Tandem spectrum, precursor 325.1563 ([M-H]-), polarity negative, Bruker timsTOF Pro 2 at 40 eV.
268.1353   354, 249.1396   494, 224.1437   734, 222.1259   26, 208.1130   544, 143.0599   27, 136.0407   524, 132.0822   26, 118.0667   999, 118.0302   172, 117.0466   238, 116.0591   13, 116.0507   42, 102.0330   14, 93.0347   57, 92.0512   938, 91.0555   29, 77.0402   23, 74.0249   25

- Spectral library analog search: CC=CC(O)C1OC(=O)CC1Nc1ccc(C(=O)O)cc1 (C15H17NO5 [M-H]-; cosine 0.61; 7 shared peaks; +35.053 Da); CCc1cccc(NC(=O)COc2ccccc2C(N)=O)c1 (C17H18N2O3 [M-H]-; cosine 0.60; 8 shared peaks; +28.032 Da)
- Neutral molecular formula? C19H22N2O3
- In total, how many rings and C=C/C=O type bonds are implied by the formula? 10
- Structure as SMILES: CC(CCc1ccccc1)NC(=O)COc1ccccc1C(N)=O
